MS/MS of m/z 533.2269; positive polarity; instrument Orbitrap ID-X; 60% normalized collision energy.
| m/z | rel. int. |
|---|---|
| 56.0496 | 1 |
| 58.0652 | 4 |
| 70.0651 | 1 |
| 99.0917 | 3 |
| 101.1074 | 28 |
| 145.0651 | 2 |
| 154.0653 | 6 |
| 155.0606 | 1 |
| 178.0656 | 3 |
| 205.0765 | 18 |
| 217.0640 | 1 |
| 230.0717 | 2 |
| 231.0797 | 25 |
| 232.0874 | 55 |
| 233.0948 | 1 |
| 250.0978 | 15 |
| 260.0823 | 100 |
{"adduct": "[M+H]+", "candidate_formulas": "C29H27F3N6O (-0.4 ppm), C21H34FN6O7P (-2.7 ppm), C18H35F2N6O8P (-4.9 ppm), C27H35ClFN4O2P (+4.9 ppm); 198 CHNOPSFCl formulas within 5 ppm", "formula": "C29H27F3N6O", "smiles": "Cc1ccc(C(=O)Nc2ccc(CN3CCN(C)CC3)c(C(F)(F)F)c2)cc1C#Cc1cnc2cccnn12", "name": "Ponatinib"}
